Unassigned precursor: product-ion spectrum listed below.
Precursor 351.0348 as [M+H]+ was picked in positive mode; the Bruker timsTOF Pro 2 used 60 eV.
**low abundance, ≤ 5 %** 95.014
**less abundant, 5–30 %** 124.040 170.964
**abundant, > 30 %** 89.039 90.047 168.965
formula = C15H15BrN2O3
smiles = CN(Cc1ccccc1Br)C(=O)CN1C(=O)C2CC2C1=O
